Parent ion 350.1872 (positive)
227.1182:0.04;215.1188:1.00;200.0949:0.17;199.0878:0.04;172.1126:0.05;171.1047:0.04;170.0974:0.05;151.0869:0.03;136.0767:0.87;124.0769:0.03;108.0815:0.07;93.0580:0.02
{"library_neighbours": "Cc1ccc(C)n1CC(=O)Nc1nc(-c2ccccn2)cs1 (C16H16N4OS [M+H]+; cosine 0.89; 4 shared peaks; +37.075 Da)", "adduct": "[M+H]+", "neutral_mass": "349.1790", "candidate_formulas": "C9H26F2N7O3P (-1.0 ppm), C21H23N3O2 (+2.6 ppm), C13H27N5O4S (+4.4 ppm); 38 CHNOPSFCl formulas within 10 ppm", "formula": "C21H23N3O2", "groups": "amide, benzene ring, pyridine", "smiles": "Cc1cc(C)c(CNC(=O)c2cc(C(C)C)nc3ccccc23)c(=O)[nH]1", "instrument": "Bruker timsTOF Pro 2", "collision_energy": "40 eV", "ccs": "191.4"}
